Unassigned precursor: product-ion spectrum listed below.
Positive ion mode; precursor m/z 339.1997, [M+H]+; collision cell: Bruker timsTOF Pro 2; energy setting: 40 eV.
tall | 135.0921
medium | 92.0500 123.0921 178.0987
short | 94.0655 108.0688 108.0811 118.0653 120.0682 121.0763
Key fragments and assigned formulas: 178.0987 C9H12N3O+, 135.0921 C8H11N2+, 123.0921 C7H11N2+. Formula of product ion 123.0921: C7H11N2+. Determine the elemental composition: C17H24F2N4O. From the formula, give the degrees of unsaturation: 7. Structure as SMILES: CN(C)c1ncccc1CNC(=O)NC1CCC2(CC1)CC2(F)F. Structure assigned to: 3-{1,1-difluorospiro[2.5]octan-6-yl}-1-{[2-(dimethylamino)pyridin-3-yl]methyl}urea.
